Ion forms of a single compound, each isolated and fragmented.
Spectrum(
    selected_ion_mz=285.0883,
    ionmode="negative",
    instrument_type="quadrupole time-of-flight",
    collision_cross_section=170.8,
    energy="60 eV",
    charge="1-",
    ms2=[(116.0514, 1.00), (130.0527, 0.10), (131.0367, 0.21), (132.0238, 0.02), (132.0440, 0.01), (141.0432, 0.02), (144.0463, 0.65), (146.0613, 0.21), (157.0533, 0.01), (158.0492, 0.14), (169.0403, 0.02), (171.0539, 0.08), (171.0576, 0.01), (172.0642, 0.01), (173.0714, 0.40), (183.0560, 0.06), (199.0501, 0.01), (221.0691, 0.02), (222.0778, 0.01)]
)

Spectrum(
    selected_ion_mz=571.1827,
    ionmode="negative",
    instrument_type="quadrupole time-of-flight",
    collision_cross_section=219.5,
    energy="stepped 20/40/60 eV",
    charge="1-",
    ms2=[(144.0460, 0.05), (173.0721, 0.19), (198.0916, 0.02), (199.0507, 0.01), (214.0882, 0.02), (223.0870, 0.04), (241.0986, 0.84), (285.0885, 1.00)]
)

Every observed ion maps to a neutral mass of 286.0956 from 285.0883 as [M-H]-; 286.0950 from 571.1827 as [2M-H]-.
FORMULA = C15H14N2O4
FRAGMENTS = from the [2M-H]- precursor, 285.0885 C15H13N2O4-; 241.0986 C14H13N2O2-; 223.0870 C14H11N2O-; 173.0721 C10H9N2O-; 144.0460 C9H6NO-
SMILES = c1c(CNC(=O)C2(C(=O)O)CC2)c2ccccc2[nH]c1=O
